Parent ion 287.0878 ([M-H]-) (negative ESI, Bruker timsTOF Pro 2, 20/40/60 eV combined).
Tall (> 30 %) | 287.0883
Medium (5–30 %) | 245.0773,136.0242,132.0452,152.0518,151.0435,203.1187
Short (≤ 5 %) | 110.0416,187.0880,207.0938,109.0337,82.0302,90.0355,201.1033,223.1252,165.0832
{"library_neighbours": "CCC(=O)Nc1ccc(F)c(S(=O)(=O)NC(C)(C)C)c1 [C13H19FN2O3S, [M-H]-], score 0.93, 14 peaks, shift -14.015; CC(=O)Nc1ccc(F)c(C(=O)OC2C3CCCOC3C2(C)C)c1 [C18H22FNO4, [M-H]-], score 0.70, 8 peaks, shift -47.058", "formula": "C12H17FN2O3S", "rdbe": "5", "smiles": "c1cc(F)c(S(=O)(=O)NC(C)(C)C)cc1NC(C)=O"}
